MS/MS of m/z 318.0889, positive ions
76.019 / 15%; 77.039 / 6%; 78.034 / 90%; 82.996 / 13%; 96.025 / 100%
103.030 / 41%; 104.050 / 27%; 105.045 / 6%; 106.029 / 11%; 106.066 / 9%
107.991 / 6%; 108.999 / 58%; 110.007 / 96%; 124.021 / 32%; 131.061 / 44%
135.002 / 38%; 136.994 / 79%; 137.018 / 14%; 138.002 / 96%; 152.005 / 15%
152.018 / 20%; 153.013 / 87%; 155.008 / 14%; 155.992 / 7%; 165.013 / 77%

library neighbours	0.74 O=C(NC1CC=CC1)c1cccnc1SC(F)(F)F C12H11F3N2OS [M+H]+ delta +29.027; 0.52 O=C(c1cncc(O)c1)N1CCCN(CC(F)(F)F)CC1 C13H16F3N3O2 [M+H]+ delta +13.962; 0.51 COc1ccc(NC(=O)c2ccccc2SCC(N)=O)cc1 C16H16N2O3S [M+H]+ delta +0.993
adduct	[M+H]+
neutral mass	317.0810
candidate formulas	C13H14F3N3OS (+2.1 ppm), C11H17ClN5O2P (+2.5 ppm), C15H15N3O3S (-5.6 ppm), C10H18F3N3OS2 (-8.6 ppm), C15H13ClFN5 (-8.6 ppm); 61 CHNOPSFCl formulas within 10 ppm
formula	C13H14F3N3OS
fragments	138.002 C6H4NOS+; 106.029 C6H4NO+; 105.045 C6H5N2+; 78.034 C5H4N+; 76.019 C5H2N+
smiles	S(c1ncccc1C(=O)N(CC)CC(C)C#N)C(F)(F)F
instrument	Bruker timsTOF Pro 2
collision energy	60 eV
ccs	163.7
